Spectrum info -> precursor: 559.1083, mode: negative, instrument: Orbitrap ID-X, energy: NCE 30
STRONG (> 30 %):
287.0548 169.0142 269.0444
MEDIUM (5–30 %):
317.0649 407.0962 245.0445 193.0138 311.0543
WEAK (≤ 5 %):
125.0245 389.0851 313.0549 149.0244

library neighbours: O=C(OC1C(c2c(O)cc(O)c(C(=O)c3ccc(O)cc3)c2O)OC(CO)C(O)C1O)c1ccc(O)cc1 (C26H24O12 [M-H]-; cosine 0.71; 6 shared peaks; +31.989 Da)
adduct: [M-H]-
neutral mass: 560.1166
candidate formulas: C18H33ClF3N2O6PS2 (-0.4 ppm), C23H19ClF6N6O2 (-1.2 ppm), C26H24O14 (-1.8 ppm); 395 CHNOPSFCl formulas within 5 ppm
formula: C26H24O14
fragments: 407.0962 C19H19O10-; 317.0649 C16H13O7-; 311.0543 C17H11O6-; 287.0548 C15H11O6-; 269.0444 C15H9O5-; 245.0445 C13H9O5-; 193.0138 C9H5O5-; 169.0142 C7H5O5-
smiles: O=C(OC1C(c2c(O)cc(O)c(C(=O)c3ccc(O)cc3)c2O)OC(CO)C(O)C1O)c1cc(O)c(O)c(O)c1
